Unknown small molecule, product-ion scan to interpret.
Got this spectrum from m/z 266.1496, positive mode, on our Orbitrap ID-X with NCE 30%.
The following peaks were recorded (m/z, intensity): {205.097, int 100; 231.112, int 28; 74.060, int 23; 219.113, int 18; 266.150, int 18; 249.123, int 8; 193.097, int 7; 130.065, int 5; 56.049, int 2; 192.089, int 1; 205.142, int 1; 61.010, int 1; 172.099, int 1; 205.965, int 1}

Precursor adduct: [M+H]+. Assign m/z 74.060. C3H8NO+. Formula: C13H19N3O3. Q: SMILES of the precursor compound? NCC(O)CNc1ccc(N2CCOCC2=O)cc1.
